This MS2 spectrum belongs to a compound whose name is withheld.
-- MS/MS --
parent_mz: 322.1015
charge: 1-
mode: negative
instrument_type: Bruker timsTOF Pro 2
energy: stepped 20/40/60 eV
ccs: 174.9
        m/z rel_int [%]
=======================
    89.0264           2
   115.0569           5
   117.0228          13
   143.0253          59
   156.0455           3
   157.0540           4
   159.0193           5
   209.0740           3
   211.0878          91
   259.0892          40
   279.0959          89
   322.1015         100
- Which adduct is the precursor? [M-H]-
- Neutral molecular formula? C15H15F2N3O3
- Structure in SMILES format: c12ccc(NC(=O)C3(C(F)F)CCCC3)cc1nc(C(N)=O)o2
